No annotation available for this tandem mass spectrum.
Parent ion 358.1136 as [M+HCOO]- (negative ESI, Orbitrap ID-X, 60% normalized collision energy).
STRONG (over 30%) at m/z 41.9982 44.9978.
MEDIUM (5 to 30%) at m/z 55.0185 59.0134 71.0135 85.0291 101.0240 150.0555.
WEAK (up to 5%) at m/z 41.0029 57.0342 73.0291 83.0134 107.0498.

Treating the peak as [M+HCOO]- leaves a neutral of 358.1136 - 44.9982 = 313.1154 Da.
formula_candidates=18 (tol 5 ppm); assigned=C14H19NO7; error=-2.4 ppm; rdbe=6
Explained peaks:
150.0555 C8H8NO2-, loss of C7H12O7
85.0291 C4H5O2-, loss of C11H15NO7
71.0135 C3H3O2-, loss of C12H17NO7
59.0134 C2H3O2-, loss of C13H17NO7; acetate or sugar cross-ring ion
55.0185 C3H3O-, loss of C12H17NO8
44.9978 CHO2-, loss of C14H19NO7
41.9982 CNO-, loss of C14H20O8; cyanate
So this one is (2R)-2-phenyl-2-[(2S,3R,4S,5S,6R)-3,4,5-trihydroxy-6-(hydroxymethyl)oxan-2-yl]oxyacetamide, C14H19NO7, with SMILES NC(=O)C(OC1OC(CO)C(O)C(O)C1O)c1ccccc1.
Stereochemistry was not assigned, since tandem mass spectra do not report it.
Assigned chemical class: Fatty Acyls / Fatty acyl glycosides
